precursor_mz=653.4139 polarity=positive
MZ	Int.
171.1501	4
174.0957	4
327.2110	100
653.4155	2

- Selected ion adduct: [2M+H]+
- What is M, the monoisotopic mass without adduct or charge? 326.2028
- Formula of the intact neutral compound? C17H30N2O2S
- Proposed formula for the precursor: C34H61N4O4S2+
- Give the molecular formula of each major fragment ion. 174.0957 C8H16NOS+; 171.1501 C9H19N2O+
- Groups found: urea; thioether
- SMILES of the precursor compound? C1(CCNC(=O)NC2CCOC3(CCSC3)C2)CCCCC1
- MS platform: Bruker timsTOF Pro 2
- Which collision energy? 20 eV
- CCS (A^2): 267.9
